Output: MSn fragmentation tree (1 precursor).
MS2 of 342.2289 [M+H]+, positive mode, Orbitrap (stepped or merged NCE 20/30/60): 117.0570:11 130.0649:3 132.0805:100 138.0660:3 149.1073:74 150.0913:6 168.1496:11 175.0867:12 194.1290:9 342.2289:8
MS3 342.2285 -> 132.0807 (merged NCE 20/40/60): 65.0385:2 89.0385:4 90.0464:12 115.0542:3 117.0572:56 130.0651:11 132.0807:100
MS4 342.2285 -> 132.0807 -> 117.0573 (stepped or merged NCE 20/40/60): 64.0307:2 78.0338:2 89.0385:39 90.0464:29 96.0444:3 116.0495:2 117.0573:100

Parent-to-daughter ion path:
C19H28N5O+ -(C10H18N4O)-> C9H10N+ -(CH3)-> C8H7N+
- Best-fit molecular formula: C19H27N5O
- 2D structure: CCc1c(NC(=O)NC2CCCc3cccnc32)cnn1CC(C)C
